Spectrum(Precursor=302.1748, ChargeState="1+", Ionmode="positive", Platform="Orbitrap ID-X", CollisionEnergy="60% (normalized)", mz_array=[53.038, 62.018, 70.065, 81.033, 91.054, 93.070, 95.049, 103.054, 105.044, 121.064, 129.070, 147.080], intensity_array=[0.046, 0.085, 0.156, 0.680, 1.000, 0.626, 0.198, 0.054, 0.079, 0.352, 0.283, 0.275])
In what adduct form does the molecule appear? [M+H]+. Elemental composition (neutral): C18H23NO3. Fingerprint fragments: 91.054 = benzyl/tropylium. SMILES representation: CC(O)(CNC(=O)CCCc1ccccc1)Cc1ccco1.
